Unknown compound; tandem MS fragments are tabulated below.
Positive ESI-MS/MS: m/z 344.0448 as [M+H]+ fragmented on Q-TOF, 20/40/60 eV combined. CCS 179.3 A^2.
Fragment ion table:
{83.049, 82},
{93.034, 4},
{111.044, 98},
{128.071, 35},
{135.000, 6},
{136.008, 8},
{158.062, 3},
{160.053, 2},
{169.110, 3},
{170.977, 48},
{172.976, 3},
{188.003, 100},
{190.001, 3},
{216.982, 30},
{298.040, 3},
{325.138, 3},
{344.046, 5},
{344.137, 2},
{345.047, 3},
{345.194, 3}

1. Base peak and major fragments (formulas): 188.003 C8H8Cl2N+, 170.977 C8H5Cl2+, 128.071 C6H10NO2+, 111.044 C6H7O2+, 83.049 C5H7O+
2. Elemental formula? C15H15Cl2NO4
3. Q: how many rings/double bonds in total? 8
4. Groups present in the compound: carboxylic acid, amide, benzene ring, aryl chloride
5. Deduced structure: CC(NC(=O)C1C2COCC21)(C(=O)O)c1ccc(Cl)c(Cl)c1
6. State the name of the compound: 2-(3,4-dichlorophenyl)-2-{[(1R,5S,6R)-3-oxabicyclo[3.1.0]hexan-6-yl]formamido}propanoic acid
